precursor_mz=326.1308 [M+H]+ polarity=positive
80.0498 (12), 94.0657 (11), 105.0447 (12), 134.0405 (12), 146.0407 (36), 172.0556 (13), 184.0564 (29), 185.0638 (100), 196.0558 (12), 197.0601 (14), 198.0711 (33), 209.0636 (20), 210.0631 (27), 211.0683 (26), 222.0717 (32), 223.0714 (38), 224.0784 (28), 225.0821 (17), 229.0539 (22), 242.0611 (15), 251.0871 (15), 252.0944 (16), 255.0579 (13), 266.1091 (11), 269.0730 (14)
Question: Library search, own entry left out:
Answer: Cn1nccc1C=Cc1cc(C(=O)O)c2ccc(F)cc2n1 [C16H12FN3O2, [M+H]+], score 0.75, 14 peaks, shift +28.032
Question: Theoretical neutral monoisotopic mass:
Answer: 325.1227
Question: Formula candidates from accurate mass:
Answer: C15H17F2N3O3 (-0.8 ppm), C16H21FNO3P (-2.4 ppm), C18H16FN3O2 (+2.7 ppm); 48 CHNOPSFCl formulas within 10 ppm
Question: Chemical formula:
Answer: C18H16FN3O2
Question: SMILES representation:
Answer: CCc1nn(C)cc1C=Cc1cc(C(=O)O)c2ccc(F)cc2n1
Question: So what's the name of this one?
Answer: 2-[2-(3-ethyl-1-methyl-1H-pyrazol-4-yl)ethenyl]-7-fluoroquinoline-4-carboxylic acid
Question: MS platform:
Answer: Bruker timsTOF Pro 2
Question: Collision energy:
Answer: 60 eV
Question: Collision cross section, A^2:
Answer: 182.3
